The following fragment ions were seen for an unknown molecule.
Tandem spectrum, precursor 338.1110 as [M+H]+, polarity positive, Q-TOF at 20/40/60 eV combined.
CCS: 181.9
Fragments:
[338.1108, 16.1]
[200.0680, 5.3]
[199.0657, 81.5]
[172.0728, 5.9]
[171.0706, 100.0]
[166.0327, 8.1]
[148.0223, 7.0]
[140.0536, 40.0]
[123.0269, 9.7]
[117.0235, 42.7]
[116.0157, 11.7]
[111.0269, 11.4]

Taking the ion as [M+H]+, the neutral mass is 338.1110 - 1.0073 = 337.1037 Da.
formula_candidates=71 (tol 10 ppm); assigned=C14H19N5OS2; error=+1.8 ppm; rdbe=8
Reading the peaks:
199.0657 C7H11N4OS+, loss of C7H9NS
171.0706 C6H11N4S+, loss of C8H9NOS
166.0327 C8H8NOS+, loss of C6H12N4S
140.0536 C7H10NS+, loss of C7H10N4OS
123.0269 C7H7S+, loss of C7H13N5OS
117.0235 C2H5N4S+, loss of C12H15NOS
111.0269 C6H7S+, loss of C8H13N5OS
Compound: CC(C)C(Sc1nnc(N)[nH]1)C(=O)N1CCc2sccc2C1; Formula: C14H19N5OS2
